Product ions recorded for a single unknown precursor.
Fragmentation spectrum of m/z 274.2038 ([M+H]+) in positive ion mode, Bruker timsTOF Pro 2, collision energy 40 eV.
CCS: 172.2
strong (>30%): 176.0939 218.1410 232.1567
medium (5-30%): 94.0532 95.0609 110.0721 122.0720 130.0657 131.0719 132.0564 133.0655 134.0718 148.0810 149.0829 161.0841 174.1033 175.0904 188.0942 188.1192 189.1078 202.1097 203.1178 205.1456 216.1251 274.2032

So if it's [M+H]+, the molecule itself is 274.2038 - 1.0073 = 273.1965 Da.
10 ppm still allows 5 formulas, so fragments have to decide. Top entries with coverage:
C12H24FN5O +0.1 ppm, 9%
C14H28ClN3 -2.4 ppm, 3%
C15H23N5 +4.3 ppm, 91%
C12H27N5S -8.0 ppm, 8%
C14H27NO4 +9.2 ppm, 2%
Chosen: C15H23N5. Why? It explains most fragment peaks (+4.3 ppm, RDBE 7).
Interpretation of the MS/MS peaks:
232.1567 C12H18N5+, loss of propene (C3H6)
218.1410 C11H16N5+, loss of butene (C4H8)
202.1097 C10H12N5+, loss of C5H12
188.0942 C9H10N5+, loss of C6H14
176.0939 C8H10N5+, loss of C7H14
122.0720 C6H8N3+, loss of C9H16N2
94.0532 C5H6N2+, loss of C10H18N3
Our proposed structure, Cc1cc(Nc2cnn(CC(C)C)c2C(C)C)ncn1, matches the formula C15H23N5.
